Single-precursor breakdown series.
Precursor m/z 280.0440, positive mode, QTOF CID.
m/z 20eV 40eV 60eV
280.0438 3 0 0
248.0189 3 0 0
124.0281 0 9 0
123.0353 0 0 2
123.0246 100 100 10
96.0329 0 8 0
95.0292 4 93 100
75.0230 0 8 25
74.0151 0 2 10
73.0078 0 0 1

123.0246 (C7H4FO+) is most intense at low collision energy but is overtaken by 95.0292 (C6H4F+) at high collision energy.
Q: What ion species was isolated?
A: [M+H]+
Q: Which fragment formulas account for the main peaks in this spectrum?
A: 123.0246 C7H4FO+, 95.0292 C6H4F+, 75.0230 C6H3+
Q: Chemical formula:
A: C13H10FNO3S
Q: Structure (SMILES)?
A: COC(=O)c1csc(NC(=O)c2cccc(F)c2)c1
